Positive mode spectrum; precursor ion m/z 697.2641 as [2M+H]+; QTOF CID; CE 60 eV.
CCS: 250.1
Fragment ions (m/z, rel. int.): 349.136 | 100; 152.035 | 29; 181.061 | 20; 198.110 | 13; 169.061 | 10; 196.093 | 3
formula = C18H18F2N2O3
groups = amide; methoxy; benzene ring; pyridine; pyrrolidine; aryl fluoride
smiles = COc1cc(=O)[nH]cc1C(=O)N1CCCC1Cc1cc(F)ccc1F
name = 5-{2-[(2,5-difluorophenyl)methyl]pyrrolidine-1-carbonyl}-4-methoxy-1,2-dihydropyridin-2-one
